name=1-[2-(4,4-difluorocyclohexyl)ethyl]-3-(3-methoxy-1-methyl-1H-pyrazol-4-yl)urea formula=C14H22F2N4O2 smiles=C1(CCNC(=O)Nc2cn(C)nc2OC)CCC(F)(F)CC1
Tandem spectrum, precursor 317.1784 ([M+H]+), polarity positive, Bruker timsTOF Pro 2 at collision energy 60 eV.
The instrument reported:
MZ <- c(79.055, 85.046, 113.059, 91.055, 77.040, 139.039, 107.087, 95.025, 126.067, 105.071, 96.057, 83.049)
h <- c(100, 72, 53, 51, 41, 39, 28, 23, 22, 18, 14, 13)
